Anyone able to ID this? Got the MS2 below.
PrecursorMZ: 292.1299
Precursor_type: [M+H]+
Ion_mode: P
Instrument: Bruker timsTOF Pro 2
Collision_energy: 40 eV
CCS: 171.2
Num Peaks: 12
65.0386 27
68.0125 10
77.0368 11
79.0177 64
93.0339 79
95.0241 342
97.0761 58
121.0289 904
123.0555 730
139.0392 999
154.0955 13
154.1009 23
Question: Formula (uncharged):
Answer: C14H17N3O4
Question: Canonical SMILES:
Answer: CCn1cc(C(=O)N(C)Cc2cc(C(=O)O)c(C)o2)cn1
Question: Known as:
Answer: 5-{[1-(1-ethyl-1H-pyrazol-4-yl)-N-methylformamido]methyl}-2-methylfuran-3-carboxylic acid
